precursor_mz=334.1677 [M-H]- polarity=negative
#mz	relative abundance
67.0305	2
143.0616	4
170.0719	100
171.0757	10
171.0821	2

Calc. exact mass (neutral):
335.1746
Molecular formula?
C19H21N5O
In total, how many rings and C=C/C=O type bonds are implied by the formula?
12
Give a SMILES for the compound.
Cn1nccc1C1OCCC1CNc1cc(-c2ccccc2)ncn1
Which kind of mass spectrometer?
Bruker timsTOF Pro 2
Energy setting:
60 eV
CCS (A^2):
186.3
